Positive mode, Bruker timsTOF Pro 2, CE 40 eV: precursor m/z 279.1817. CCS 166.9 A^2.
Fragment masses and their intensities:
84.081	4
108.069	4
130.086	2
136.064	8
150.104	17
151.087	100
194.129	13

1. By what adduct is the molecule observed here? [M+H]+
2. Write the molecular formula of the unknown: C14H22N4O2
3. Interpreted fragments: 194.129 C10H16N3O+, 151.087 C8H11N2O+, 150.104 C8H12N3+, 136.064 C7H8N2O+, 108.069 C6H8N2+, 84.081 C5H10N+
4. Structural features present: amide; lactam; piperazine; pyrazole
5. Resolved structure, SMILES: N1(C(=O)c2cc(C(C)C)n(C)n2)CCNC(=O)C1CC
